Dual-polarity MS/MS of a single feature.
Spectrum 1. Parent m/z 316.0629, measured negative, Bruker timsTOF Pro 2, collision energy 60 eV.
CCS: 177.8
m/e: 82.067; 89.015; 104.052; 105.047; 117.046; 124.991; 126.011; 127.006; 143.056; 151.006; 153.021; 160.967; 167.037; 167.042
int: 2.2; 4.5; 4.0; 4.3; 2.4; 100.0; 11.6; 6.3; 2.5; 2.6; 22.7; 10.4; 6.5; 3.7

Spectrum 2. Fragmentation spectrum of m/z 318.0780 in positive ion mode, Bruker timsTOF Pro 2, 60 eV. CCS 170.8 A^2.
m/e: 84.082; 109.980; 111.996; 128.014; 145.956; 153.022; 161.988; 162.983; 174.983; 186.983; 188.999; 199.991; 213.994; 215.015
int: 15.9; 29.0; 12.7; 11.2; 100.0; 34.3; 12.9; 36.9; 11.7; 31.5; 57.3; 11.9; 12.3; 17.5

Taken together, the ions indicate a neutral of 317.0702 from 316.0629 as [M-H]-, 317.0707 from 318.0780 as [M+H]+.
{"formula": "C13H17Cl2N3O2", "fragments": "from the [M+H]+ precursor, 188.999 C7H7Cl2N2+; 186.983 C7H5Cl2N2+; 162.983 C5H5Cl2N2+; 153.022 C7H6ClN2+; 145.956 C5H2Cl2N+", "smiles": "CCC(C(=O)O)N1CCN(c2ncc(Cl)cc2Cl)CC1"}
